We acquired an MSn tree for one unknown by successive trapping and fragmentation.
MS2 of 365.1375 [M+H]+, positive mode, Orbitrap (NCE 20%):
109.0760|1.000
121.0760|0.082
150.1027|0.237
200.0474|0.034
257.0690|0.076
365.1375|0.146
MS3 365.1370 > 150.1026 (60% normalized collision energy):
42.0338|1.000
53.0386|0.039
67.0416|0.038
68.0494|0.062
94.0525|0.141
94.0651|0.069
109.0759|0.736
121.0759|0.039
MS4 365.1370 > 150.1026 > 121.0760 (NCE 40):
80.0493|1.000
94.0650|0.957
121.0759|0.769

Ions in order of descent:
C17H22ClN4O3+ -(C9H10ClNO3)-> C8H12N3+ -(CH3N)-> C7H9N2+
Question: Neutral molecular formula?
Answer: C17H21ClN4O3
Question: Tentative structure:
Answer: COc1cc(OC)c(NC(=O)CN2CCc3c(ncn3C)C2)cc1Cl
